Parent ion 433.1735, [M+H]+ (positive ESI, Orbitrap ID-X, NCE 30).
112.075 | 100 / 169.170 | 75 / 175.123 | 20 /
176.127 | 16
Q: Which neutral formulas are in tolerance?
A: C19H33N2O3PS2 (-1.8 ppm), C20H24F4N2O4 (-2.3 ppm), C11H26F5N6O4P (-2.6 ppm), C11H26F2N10O2S2 (+2.9 ppm); 94 CHNOPSFCl formulas within 5 ppm
Q: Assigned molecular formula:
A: C20H24F4N2O4
Q: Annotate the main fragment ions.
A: 112.075 C6H10NO+
Q: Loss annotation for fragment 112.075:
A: C14H15F4NO3
Q: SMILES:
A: CC(C)(C)OC(=O)N1CCC(C(=O)NCC(=O)c2ccc(F)c(C(F)(F)F)c2)CC1
